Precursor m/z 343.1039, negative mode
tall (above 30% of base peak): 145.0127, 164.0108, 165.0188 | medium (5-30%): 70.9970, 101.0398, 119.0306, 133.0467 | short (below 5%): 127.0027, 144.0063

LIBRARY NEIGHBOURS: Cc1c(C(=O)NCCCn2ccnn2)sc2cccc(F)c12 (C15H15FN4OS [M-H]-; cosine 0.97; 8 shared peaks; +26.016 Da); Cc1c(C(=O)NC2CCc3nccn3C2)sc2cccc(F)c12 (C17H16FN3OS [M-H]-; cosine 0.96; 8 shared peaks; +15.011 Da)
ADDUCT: [M-H]-
NEUTRAL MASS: 344.1107
FORMULA: C17H17FN4OS
SMILES: Cc1c(C(=O)NC2CCc3nnc(C)n3C2)sc2cccc(F)c12
INSTRUMENT: Bruker timsTOF Pro 2
COLLISION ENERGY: 60 eV
CCS: 184.8
